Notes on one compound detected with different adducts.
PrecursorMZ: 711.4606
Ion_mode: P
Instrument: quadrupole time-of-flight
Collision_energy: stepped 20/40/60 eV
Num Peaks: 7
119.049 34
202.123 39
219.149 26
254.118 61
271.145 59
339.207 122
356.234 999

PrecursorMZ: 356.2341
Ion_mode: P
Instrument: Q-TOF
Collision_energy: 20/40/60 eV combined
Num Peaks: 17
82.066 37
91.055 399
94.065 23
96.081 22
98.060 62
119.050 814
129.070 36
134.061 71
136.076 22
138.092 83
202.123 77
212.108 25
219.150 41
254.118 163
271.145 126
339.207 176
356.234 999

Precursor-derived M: 355.2267 from 711.4606 as [2M+H]+; 355.2268 from 356.2341 as [M+H]+.
- Give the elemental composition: C21H29N3O2
- Product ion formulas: from the [M+H]+ precursor, 339.207 C21H27N2O2+; 271.145 C16H19N2O2+; 254.118 C16H16NO2+; 119.050 C8H7O+; 91.055 C7H7+
- Report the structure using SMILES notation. N(Cc1cccc(C(=O)N2CCCCC2)c1)C1CCC(=O)NC12CCC2
